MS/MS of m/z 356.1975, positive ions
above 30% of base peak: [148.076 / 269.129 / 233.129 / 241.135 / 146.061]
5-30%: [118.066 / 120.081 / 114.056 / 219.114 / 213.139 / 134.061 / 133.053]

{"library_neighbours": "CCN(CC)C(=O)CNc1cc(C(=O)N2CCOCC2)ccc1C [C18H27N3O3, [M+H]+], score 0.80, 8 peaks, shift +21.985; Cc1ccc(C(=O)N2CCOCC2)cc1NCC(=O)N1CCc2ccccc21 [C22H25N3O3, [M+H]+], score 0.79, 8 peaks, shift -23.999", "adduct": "[M+H]+", "formula": "C20H25N3O3", "precursor_ion": "C20H26N3O3+", "groups": "amide; aniline nitrogen; benzene ring; morpholine", "smiles": "Cc1c(NCc2noc3c2CCCC3)cccc1C(=O)N1CCOCC1", "name": "2-methyl-3-(morpholine-4-carbonyl)-N-[(4,5,6,7-tetrahydro-1,2-benzoxazol-3-yl)methyl]aniline", "instrument": "Bruker timsTOF Pro 2", "collision_energy": "40 eV", "ccs": "185.3"}
